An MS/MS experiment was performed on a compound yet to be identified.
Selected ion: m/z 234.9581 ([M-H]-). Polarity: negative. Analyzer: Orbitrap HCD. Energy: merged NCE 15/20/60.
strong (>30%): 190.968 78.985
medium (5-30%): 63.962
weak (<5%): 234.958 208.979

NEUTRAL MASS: 235.9659
PRECURSOR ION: C6H4ClN2O4S-
FRAGMENTS: 190.968 C5H4ClN2O2S-, 78.985 CH3O2S-, 63.962 O2S-
NEUTRAL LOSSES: CO2 (carbon dioxide) to 190.968
FORMULA: C6H5ClN2O4S
RDBE: 5
CLASS: Diazines / Pyrimidines and pyrimidine derivatives
GROUPS: carboxylic acid, sulfone, pyrimidine, aryl chloride
SMILES: CS(=O)(=O)c1ncc(Cl)c(C(=O)O)n1
